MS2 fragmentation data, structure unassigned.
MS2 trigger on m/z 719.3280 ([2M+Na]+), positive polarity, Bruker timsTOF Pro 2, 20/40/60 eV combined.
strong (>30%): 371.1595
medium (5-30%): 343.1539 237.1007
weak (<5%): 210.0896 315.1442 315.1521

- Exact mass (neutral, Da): 348.1699
- Which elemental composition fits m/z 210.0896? C12H13NNaO+
- Empirical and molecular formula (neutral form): C19H20N6O
- Structure, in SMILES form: O=C(NC1(c2nnn(Cc3ccncc3)n2)CCCC1)c1ccccc1
